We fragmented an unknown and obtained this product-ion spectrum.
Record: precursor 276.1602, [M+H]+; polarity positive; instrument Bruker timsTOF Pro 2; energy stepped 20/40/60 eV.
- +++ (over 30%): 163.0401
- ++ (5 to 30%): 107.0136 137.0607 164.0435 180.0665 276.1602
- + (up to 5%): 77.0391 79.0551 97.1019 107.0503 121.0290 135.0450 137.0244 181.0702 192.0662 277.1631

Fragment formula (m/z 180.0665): C9H10NO3+. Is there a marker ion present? 77.0391 = phenyl. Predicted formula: C16H21NO3. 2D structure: CC(C)C1(CNC(=O)c2cccc3c2OCCO3)CC1.
